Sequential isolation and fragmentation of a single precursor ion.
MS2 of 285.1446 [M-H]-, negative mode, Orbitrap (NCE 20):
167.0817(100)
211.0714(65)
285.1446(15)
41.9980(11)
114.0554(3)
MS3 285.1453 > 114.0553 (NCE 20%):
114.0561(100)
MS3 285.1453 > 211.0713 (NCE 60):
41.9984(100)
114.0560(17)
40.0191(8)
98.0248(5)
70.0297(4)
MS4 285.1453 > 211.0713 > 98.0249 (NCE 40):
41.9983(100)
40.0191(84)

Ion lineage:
C13H21N2O5- -(C8H13NO3)-> C5H8NO2-
C13H21N2O5- -(C4H10O)-> C9H11N2O4- -(C5H7NO2)-> C4H4NO2-
Anyone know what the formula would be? C13H22N2O5. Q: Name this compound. Boc-ala-pro-oh. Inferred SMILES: CC(C)(C)OC(=O)NC(C)C(=O)N1CCCC1C(=O)O.
